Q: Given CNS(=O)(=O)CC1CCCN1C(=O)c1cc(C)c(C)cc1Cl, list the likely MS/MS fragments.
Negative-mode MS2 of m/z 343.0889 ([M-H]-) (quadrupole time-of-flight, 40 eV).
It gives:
m/z 93.997, Int. 999; m/z 63.965, Int. 162; m/z 108.048, Int. 91; m/z 108.013, Int. 82
CCS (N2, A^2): 176.9
